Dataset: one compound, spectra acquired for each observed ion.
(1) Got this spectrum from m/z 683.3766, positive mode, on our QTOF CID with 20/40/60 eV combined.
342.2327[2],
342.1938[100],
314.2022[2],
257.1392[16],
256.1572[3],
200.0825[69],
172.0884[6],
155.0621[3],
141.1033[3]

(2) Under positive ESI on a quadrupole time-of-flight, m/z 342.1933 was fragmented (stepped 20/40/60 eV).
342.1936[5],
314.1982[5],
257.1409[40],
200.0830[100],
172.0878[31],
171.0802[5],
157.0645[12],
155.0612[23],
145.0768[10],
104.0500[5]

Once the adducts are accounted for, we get 341.1847 from 683.3766 as [2M+H]+, 341.1860 from 342.1933 as [M+H]+.
{"formula": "C18H23N5O2", "fragments": "from the [M+H]+ precursor, 257.1409 C14H17N4O+; 200.0830 C11H10N3O+; 172.0878 C10H10N3+; 157.0645 C11H9O+; 155.0612 C10H7N2+", "smiles": "CN1CCN(C(=O)c2cccc(Nc3cnn(C)c3)c2)C(C)(C)C1=O"}
